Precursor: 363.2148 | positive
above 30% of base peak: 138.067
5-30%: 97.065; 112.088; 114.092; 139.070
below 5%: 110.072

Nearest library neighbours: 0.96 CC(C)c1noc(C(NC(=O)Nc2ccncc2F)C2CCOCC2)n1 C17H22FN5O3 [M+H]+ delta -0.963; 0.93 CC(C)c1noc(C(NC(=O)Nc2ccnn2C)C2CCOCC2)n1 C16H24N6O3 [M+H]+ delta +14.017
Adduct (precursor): [M+H]+
Exact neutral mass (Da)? 362.2066
Write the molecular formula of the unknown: C17H26N6O3
Structure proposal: Cc1cc(NC(=O)NC(c2nc(C(C)C)no2)C2CCOCC2)nn1C
What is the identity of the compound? 3-(1,5-dimethyl-1H-pyrazol-3-yl)-1-[(oxan-4-yl)[3-(propan-2-yl)-1,2,4-oxadiazol-5-yl]methyl]urea
Which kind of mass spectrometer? Bruker timsTOF Pro 2
Collision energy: 40 eV
Collision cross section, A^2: 193.1
